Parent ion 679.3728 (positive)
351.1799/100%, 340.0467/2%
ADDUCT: [2M+H]+
NEUTRAL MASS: 339.1834
FORMULA: C21H25NO3
PRECURSOR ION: C42H51N2O6+
INSTRUMENT: Bruker timsTOF Pro 2
COLLISION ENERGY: 20 eV
CCS: 254.2
